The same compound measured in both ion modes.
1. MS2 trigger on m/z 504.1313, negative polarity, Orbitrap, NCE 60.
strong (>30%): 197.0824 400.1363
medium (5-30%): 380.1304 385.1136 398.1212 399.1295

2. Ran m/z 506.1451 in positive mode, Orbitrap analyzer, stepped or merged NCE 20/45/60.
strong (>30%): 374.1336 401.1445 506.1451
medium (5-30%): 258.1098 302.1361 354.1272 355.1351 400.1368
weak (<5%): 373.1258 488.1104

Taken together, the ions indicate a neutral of 505.1386 from 504.1313 as [M-H]-; 505.1378 from 506.1451 as [M+H]+.
Formula: C26H21F2N5O2S
Fragments: from the [M+H]+ precursor, 488.1104 C26H18F2N4O2S+, 400.1368 C23H16F2N5+, 373.1258 C22H15F2N4+
Class: Phenylbenzimidazoles
Smiles: c1cc(-c2cc(NS(=O)(=O)C3CC3)cc(-n3cnc4cc(-c5cnn(C)c5)ccc43)c2)c(F)cc1F
